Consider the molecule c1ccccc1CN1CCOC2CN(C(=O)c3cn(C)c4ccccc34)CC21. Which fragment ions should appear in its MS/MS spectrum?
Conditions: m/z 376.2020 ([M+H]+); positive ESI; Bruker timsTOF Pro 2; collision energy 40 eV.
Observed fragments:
+++ > 30 %: 158.0610 [C10H8NO+]
++ 5–30 %: 248.1074	91.0549 [C7H7+]	111.0561
+ ≤ 5 %: 130.0660 [C9H8N+]
